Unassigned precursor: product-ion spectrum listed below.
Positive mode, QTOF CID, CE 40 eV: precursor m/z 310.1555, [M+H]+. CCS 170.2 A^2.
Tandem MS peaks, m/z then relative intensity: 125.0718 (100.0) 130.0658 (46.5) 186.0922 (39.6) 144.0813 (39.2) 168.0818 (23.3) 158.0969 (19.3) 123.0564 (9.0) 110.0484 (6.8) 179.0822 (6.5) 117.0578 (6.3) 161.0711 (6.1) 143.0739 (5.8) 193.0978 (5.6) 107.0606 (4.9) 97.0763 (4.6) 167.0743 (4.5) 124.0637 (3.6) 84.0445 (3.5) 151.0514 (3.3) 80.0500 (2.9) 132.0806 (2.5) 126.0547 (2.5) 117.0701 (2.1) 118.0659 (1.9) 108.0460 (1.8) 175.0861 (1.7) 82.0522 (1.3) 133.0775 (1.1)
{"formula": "C18H19N3O2", "smiles": "Cn1cc(NC(=O)CCCc2c[nH]c3ccccc23)ccc1=O"}
